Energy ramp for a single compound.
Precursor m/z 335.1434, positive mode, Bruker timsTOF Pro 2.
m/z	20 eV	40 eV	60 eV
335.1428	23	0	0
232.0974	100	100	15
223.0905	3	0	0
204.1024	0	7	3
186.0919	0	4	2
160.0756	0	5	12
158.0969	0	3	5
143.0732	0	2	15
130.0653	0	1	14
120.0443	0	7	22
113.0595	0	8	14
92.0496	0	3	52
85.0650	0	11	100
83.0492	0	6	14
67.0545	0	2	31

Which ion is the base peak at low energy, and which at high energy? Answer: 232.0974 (C13H14NO3+) and 85.0650 (C5H9O+), respectively.
Question: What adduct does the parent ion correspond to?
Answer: [M+H]+
Question: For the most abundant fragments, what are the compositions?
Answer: 232.0974 C13H14NO3+; 160.0756 C10H10NO+; 143.0732 C10H9N+; 130.0653 C9H8N+; 120.0443 C7H6NO+; 113.0595 C6H9O2+; 92.0496 C6H6N+; 85.0650 C5H9O+
Question: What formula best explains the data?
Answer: C17H22N2O3S
Question: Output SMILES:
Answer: O=C(Nc1cccc(C(=O)N2CCSCC2)c1)C1CCOCC1
